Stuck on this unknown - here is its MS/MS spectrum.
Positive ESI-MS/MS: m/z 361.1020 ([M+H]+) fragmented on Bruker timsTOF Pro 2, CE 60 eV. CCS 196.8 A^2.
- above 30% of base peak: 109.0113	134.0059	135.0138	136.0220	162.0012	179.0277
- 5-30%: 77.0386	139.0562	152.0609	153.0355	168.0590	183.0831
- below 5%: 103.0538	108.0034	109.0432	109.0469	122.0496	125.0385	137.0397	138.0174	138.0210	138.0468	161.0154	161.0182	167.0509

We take [M+H]+, so the intact neutral weighs 361.1020 - 1.0073 = 360.0947 Da.
Taking C18H17FN2O3S from the 123 candidates at 10 ppm (+0.9 ppm error, RDBE 11).
Explaining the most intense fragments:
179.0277 C8H7N2OS+, loss of C10H11FO2
168.0590 C9H9FO2+, loss of C9H9N2OS
162.0012 C8H4NOS+, loss of C10H14FNO2
153.0355 C8H6FO2+, loss of C10H12N2OS
136.0220 C7H6NS+, loss of C11H12FNO3
135.0138 C7H5NS+, loss of C11H13FNO3
134.0059 C7H4NS+, loss of C11H14FNO3
Each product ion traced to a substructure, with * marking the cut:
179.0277 *NC(=O)c1ccc2ncsc2c1
162.0012 *C(=O)c1ccc2ncsc2c1
153.0355 *c1cc(OC)c(OC)cc1F
136.0220 *c1ccc2ncsc2c1
The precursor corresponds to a C18H17FN2O3S species with structure COc1cc(F)c(C(C)NC(=O)c2ccc3ncsc3c2)cc1OC.
The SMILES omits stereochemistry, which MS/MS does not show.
